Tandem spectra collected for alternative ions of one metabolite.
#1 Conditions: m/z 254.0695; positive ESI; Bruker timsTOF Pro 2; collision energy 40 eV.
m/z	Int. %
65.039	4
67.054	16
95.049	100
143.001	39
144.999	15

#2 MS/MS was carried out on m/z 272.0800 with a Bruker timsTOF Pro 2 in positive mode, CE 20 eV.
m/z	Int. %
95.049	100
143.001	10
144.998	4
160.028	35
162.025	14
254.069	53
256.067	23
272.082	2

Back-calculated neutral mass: 271.0728 from 254.0695 as [M+H-H2O]+, 271.0727 from 272.0800 as [M+H]+.
Deduce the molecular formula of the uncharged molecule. C11H14ClN3O3
Fragment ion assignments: from the [M+H]+ precursor, 254.069 C11H13ClN3O2+; 160.028 C5H7ClN3O+; 143.001 C5H4ClN2O+; 95.049 C6H7O+
Candidate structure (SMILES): Cn1cc(Cl)c(C(=O)NC2CCCC2C(=O)O)n1
